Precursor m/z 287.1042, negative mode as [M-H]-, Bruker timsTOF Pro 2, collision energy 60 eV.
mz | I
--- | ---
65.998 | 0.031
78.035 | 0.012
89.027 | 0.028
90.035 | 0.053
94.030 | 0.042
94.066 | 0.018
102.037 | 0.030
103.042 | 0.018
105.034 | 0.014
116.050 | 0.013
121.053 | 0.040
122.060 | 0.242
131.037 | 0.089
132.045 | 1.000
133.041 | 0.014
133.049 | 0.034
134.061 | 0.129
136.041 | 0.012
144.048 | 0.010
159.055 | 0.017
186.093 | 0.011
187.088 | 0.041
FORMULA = C15H16N2O4
SMILES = O=C(c1cc2nc(C)ccc2o1)N1CCCCC1C(=O)O
NAME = 1-{5-methylfuro[3,2-b]pyridine-2-carbonyl}piperidine-2-carboxylic acid
